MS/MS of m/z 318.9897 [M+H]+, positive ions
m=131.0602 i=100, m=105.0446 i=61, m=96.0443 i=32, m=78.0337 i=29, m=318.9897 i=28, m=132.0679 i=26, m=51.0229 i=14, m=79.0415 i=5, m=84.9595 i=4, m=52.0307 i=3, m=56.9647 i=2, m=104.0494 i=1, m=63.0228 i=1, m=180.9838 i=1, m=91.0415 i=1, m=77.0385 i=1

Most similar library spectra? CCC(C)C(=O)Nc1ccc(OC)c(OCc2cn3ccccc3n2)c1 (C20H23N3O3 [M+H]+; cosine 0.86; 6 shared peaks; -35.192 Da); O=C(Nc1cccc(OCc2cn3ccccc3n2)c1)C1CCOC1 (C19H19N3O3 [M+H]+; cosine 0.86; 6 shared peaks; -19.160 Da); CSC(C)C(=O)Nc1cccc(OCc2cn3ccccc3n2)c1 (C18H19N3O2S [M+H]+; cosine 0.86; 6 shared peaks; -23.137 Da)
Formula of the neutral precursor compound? C14H11BrN2S
Give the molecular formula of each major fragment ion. 132.0679 C8H8N2+; 131.0602 C8H7N2+
Detected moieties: thioether, benzene ring, pyridine, imidazole, aryl bromide
Elucidated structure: Brc1ccc(SCc2cn3ccccc3n2)cc1
Instrument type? Orbitrap ID-X, MSn scans merged into one pseudo-MS2
Which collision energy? merged NCE 20/30/40/60
